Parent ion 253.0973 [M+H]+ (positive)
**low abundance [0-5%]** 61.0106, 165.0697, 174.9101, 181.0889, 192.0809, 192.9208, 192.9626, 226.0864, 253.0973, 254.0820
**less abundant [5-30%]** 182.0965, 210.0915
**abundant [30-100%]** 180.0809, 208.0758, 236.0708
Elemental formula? C15H12N2O2
Give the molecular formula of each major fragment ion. 236.0708 C15H10NO2+; 210.0915 C14H12NO+; 208.0758 C14H10NO+; 182.0965 C13H12N+; 180.0809 C13H10N+
Structural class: Benzazepines / Dibenzazepines
Can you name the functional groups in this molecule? ketone, urea, benzene ring
Inferred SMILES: NC(=O)N1c2ccccc2CC(=O)c2ccccc21
So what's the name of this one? Oxcarbazepine
Instrument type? Orbitrap ID-X
Collision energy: 30% (normalized)
